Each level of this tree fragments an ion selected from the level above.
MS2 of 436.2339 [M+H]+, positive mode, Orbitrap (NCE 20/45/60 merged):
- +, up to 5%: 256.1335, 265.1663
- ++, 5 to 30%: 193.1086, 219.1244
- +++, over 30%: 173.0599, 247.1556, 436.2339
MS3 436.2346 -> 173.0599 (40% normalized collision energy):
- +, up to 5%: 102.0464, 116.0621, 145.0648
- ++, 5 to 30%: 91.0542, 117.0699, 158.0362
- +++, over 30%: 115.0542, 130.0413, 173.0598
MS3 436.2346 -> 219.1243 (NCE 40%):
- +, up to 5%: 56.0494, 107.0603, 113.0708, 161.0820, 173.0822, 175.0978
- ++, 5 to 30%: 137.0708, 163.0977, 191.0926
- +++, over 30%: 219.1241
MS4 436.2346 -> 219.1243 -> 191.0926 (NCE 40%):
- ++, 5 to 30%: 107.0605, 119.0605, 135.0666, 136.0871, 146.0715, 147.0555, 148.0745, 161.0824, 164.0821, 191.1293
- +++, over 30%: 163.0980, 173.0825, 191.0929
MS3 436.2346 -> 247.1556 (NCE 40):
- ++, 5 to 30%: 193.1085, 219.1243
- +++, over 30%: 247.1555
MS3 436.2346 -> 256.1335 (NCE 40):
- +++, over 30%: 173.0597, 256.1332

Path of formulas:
C24H30N5O3+ -(C13H21N5O)-> C11H9O2+
C24H30N5O3+ -(C13H15NO2)-> C11H15N4O+ -(C2H4)-> C9H11N4O+
C24H30N5O3+ -(C11H11NO2)-> C13H19N4O+
C24H30N5O3+ -(C8H12N4O)-> C16H18NO2+
Formula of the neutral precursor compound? C24H29N5O3. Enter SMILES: CCc1ccc2occ(C(=O)NC3CCCN(c4cc(N5CCOCC5)ncn4)C3)c2c1.
